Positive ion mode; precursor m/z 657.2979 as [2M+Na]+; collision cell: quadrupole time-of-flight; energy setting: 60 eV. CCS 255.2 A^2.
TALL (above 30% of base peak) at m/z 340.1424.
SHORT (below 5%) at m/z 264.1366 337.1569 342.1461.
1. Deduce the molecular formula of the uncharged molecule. C17H20FN3O2
2. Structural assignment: COc1ccc(C(=O)N2CCCC(n3cc(C)cn3)C2)c(F)c1
3. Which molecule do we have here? 1-(2-fluoro-4-methoxybenzoyl)-3-(4-methyl-1H-pyrazol-1-yl)piperidine
